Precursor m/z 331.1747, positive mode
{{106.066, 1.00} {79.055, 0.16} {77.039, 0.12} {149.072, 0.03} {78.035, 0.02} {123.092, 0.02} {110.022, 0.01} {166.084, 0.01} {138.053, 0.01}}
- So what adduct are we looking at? [M+H]+
- Formulas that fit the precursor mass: C17H25ClF2N2 (0.0 ppm), C14H28F2O4S (-0.6 ppm), C12H22F4N4O2 (-1.4 ppm), C15H21F3N4O (+2.1 ppm), C12H28ClFN4OS (+5.4 ppm); 40 CHNOPSFCl formulas within 10 ppm
- Deduce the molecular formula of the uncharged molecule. C15H21F3N4O
- What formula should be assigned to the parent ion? C15H22F3N4O+
- Candidate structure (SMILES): Cc1cccnc1CNC(=O)NC1CCN(CC(F)(F)F)CC1
- MS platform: Bruker timsTOF Pro 2
- Energy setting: 60 eV
- CCS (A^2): 179.4
